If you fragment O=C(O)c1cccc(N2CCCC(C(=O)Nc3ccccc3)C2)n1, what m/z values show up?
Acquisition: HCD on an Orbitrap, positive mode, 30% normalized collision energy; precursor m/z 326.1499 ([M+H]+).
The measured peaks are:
picco 159.0916: 0.142
picco 187.0866: 0.081
picco 205.0972: 1.000
picco 215.0816: 0.028
picco 233.0922: 0.824
picco 252.1496: 0.098
picco 280.1446: 0.191
picco 308.1395: 0.097
picco 326.1498: 0.057
